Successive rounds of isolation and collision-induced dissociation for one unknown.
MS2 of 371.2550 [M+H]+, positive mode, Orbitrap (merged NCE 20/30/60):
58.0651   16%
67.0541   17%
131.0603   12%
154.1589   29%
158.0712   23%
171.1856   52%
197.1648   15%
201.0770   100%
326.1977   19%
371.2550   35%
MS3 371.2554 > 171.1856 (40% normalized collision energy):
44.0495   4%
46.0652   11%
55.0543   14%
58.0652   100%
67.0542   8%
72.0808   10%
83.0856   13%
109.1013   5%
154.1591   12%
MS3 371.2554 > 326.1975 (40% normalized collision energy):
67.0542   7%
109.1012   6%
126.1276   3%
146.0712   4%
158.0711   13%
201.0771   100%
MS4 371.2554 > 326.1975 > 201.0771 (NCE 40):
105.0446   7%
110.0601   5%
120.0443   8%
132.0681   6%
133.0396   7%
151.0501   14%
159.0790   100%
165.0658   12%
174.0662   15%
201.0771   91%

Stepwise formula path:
C20H31N6O+ -(C10H8N4O)-> C10H23N2+
C20H31N6O+ -(C2H7N)-> C18H24N5O+ -(C8H15N)-> C10H9N4O+
formula: C20H30N6O
smiles: CN(C)C(CNC(=O)NCc1ccc(-n2ccnc2)nc1)C1CCCCC1
